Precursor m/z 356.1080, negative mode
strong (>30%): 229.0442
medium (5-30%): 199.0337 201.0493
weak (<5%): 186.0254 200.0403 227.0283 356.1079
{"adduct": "[M-H]-", "candidate_formulas": "C18H16F5NO (+0.2 ppm), C18H19N3O3S (+1.6 ppm), C10H20F5N3O3S (+2.0 ppm), C11H22ClFN5O3P (+5.6 ppm), C20H17F2NO3 (-6.6 ppm); 85 CHNOPSFCl formulas within 10 ppm", "formula": "C18H19N3O3S", "precursor_ion": "C18H18N3O3S-", "fragments": "229.0442 C12H9N2OS-, 201.0493 C11H9N2S-, 199.0337 C11H7N2S-", "groups": "amide; furan; thiophene; pyrimidine", "smiles": "Cc1nc(-c2ccco2)nc2sc(C(=O)NCC3CCOC3)c(C)c12", "instrument": "Bruker timsTOF Pro 2", "collision_energy": "20/40/60 eV combined", "ccs": "191.8"}
